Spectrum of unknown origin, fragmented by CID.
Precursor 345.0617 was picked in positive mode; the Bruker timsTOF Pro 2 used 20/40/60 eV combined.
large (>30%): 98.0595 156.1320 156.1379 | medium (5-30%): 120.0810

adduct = [M+H]+
formula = C14H18BrFN2O2
groups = amide, tertiary amine, benzene ring, morpholine, aryl fluoride, aryl bromide
smiles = CCN1CCOC(C(=O)NCc2ccc(F)cc2Br)C1
name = N-[(2-bromo-4-fluorophenyl)methyl]-4-ethylmorpholine-2-carboxamide
